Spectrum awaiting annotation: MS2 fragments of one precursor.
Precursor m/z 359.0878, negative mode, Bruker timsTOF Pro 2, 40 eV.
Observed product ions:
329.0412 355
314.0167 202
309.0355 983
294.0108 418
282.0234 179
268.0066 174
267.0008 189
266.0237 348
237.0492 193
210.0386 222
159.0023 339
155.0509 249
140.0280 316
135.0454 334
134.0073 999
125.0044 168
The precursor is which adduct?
[M-H]-
Which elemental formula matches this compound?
C18H17FN2O3S
In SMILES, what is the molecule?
c1(OC)cc(C(C)NC(=O)c2ccc3ncsc3c2)c(F)cc1OC
